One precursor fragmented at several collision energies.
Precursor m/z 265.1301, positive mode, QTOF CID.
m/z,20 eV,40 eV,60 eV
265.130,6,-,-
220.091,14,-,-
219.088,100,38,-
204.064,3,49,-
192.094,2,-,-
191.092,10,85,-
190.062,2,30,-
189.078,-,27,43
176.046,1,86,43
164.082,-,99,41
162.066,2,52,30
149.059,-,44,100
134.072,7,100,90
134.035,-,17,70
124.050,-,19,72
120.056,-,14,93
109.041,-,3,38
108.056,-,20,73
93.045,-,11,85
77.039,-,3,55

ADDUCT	[M+H]+
FORMULA	C12H16N4O3
NAME	(2R,3S)-2-methyl-3-(3-methyl-1,2,4-oxadiazol-5-yl)-4-[(1,2-oxazol-3-yl)methyl]morpholine
SMILES	C1COC(C)C(c2nc(C)no2)N1Cc1ccon1
